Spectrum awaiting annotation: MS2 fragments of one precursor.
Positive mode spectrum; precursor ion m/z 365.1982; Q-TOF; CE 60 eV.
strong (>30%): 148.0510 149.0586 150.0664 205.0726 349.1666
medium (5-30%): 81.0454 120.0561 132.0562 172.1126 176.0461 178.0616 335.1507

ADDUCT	[M+H]+
FORMULA	C21H24N4O2
NAME	7-(7-tert-butyl-1,2,3,4-tetrahydroisoquinoline-2-carbonyl)-1-methyl-1H,4H,5H-imidazo[4,5-b]pyridin-5-one
SMILES	Cn1cnc2[nH]c(=O)cc(C(=O)N3CCc4ccc(C(C)(C)C)cc4C3)c21
